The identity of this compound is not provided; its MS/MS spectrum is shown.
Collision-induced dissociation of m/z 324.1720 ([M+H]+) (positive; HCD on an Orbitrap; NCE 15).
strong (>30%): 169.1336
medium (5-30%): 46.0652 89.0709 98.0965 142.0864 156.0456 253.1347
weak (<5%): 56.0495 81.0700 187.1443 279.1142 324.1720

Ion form [M+H]+; neutral M computed as 324.1720 - 1.0073 = 323.1647.
Searched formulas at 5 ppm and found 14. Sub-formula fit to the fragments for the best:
C16H22FN3O3 +0.6 ppm, 100%
C9H22FN9OS -1.5 ppm, 98%
C10H23FN7O2P +3.8 ppm, 100%
Parsimony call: C16H22FN3O3 (+0.6 ppm, RDBE 7) beats C10H23FN7O2P, which covers the fragments equally but needs more heteroatom kinds.
Breaking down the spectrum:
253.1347 C13H18FN2O2+, loss of C3H5NO
169.1336 C9H17N2O+, loss of C7H6FNO2
156.0456 C7H7FNO2+, loss of C9H16N2O
142.0864 C7H12NO2+, loss of C9H11FN2O
98.0965 C6H12N+, loss of C10H11FN2O3
89.0709 C3H9N2O+, loss of C13H14FNO2
46.0652 C2H8N+, loss of C14H15FN2O3
Portions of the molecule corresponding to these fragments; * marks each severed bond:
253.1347 *NC1CCCC(OC(=O)Nc2ccc(F)cc2)C1
169.1336 *C1CCCC(NC(=O)NCC)C1
156.0456 *OC(=O)Nc1ccc(F)cc1
98.0965 *NC1CCCC(*)C1
Match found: C16H22FN3O3 / CCNC(=O)NC1CCCC(OC(=O)Nc2ccc(F)cc2)C1
